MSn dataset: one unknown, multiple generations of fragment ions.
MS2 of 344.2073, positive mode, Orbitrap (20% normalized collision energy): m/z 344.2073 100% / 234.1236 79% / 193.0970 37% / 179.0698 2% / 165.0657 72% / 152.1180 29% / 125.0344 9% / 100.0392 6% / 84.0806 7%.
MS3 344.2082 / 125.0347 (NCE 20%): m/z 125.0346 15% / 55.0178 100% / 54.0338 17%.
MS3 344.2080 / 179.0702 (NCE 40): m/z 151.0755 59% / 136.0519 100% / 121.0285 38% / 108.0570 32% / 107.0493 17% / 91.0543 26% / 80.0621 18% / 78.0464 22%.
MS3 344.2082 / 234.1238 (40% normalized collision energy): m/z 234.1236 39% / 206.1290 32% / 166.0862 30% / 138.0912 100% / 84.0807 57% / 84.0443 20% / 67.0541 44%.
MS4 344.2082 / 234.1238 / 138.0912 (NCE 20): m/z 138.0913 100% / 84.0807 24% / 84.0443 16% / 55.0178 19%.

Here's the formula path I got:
C18H26N5O2+, minus C13H21N3 gives C5H5N2O2+
C18H26N5O2+, minus C10H17N2 gives C8H9N3O2+
C18H26N5O2+, minus C6H10N2 gives C12H16N3O2+, minus C4H4N2O gives C8H12NO+
Question: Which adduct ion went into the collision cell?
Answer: [M+H]+
Question: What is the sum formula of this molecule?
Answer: C18H25N5O2
Question: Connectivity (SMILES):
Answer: O=C(CCc1nc(C2CCCC2)no1)N1CCC(n2cccn2)CC1
